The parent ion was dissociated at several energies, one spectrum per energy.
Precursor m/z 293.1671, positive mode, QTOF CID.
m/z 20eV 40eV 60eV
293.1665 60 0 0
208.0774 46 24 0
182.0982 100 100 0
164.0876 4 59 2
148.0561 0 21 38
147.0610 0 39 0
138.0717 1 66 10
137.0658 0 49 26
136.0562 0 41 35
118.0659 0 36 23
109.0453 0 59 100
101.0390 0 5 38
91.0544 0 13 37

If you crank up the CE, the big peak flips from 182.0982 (C10H13FNO+) to 109.0453 (C7H6F+).
{"adduct": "[M+H]+", "fragments": "208.0774 C11H11FNO2+; 182.0982 C10H13FNO+; 164.0876 C10H11FN+; 148.0561 C9H7FN+; 147.0610 C10H8F+; 138.0717 C8H9FN+; 137.0658 C8H8FN+; 136.0562 C8H7FN+", "formula": "C16H21FN2O2", "name": "N-(2-cyclopropylethyl)-2-(3-fluorophenyl)morpholine-4-carboxamide", "smiles": "O=C(NCCC1CC1)N1CCOC(c2cccc(F)c2)C1"}
